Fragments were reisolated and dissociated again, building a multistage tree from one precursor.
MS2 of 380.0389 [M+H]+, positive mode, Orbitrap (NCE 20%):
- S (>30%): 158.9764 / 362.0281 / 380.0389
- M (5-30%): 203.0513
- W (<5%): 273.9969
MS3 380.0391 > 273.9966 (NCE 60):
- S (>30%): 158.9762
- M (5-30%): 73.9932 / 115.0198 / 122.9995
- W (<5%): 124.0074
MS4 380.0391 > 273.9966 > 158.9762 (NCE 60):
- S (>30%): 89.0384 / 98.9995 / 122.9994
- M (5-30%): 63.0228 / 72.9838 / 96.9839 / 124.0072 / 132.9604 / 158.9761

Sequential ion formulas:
C17H16Cl2N3OS+ -(C7H6O)-> C10H10Cl2N3S+ -(C3H5N3S)-> C7H5Cl2+
FORMULA: C17H15Cl2N3OS
SMILES: Cn1c(SCc2c(Cl)cccc2Cl)nnc1C(O)c1ccccc1
